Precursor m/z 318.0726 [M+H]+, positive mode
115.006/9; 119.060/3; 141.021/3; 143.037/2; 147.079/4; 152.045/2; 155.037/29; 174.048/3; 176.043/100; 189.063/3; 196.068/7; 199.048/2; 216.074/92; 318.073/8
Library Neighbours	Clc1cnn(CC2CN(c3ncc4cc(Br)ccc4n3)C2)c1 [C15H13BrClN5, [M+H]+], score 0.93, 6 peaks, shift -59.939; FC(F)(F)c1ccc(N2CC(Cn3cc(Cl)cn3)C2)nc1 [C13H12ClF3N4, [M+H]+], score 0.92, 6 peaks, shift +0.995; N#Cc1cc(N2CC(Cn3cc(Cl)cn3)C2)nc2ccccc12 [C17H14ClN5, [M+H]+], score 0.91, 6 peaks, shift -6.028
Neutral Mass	317.0655
Formula	C12H11ClF3N5
Fragments	216.074 C9H9F3N3+; 196.068 C9H8F2N3+; 176.043 C6H5F3N3+; 155.037 C7H8ClN2+; 115.006 C4H4ClN2+
Smiles	FC(F)(F)c1cc(N2CC(Cn3cc(Cl)cn3)C2)ncn1
Instrument	Orbitrap ID-X
Collision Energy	NCE 45%
